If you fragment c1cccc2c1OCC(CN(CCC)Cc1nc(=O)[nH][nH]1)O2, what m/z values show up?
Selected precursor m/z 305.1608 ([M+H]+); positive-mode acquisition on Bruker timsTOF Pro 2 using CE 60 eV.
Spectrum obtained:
98.0350 100
86.0962 56
121.0286 54
91.0541 44
112.1122 29
77.0387 22
109.0289 21
149.0605 13
81.0338 12
113.0458 11
155.0929 10
95.0502 9
CCS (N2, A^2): 165.1
